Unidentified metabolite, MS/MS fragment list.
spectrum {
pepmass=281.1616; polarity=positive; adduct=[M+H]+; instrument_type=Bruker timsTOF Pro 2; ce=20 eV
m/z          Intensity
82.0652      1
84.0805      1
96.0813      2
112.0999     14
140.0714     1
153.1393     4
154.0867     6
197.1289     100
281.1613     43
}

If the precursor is [M+H]+, then M = 281.1616 - 1.0073 = 280.1543 Da.
At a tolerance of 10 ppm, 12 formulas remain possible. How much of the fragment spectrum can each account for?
C13H20N4O3 +2.8 ppm, 100%
C8H21ClN8O +5.8 ppm, 96%
C11H17FN8 -6.1 ppm, 17%
C13H20F4N2 -6.9 ppm, 17%
A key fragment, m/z 153.1393, matches C9H17N2+ derived from C13H20N4O3 and has no counterpart in C8H21ClN8O.
Taking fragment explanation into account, C13H20N4O3 ranks highest (+2.8 ppm; RDBE 6).
Diagnostic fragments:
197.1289 C10H17N2O2+, loss of C3H4N2O
154.0867 C8H12NO2+, loss of C5H9N3O
153.1393 C9H17N2+, loss of C4H4N2O3
112.0999 C6H12N2+, loss of C7H9N2O3
Annotated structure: 3-{4-[(5-methyl-1,2,4-oxadiazol-3-yl)methyl]-1,4-diazepan-1-yl}oxolan-2-one (C13H20N4O3), Cc1nc(CN2CCCN(C3CCOC3=O)CC2)no1
